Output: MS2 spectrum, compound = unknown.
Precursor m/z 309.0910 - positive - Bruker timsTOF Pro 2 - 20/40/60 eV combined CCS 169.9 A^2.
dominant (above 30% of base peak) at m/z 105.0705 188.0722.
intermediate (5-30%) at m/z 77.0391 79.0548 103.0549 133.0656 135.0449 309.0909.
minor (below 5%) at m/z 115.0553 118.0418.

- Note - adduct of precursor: [M+H]+
- Which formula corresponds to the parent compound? C14H16N2O4S
- Structure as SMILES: COc1ccccc1-c1cnc(CN2CCCS2(=O)=O)o1
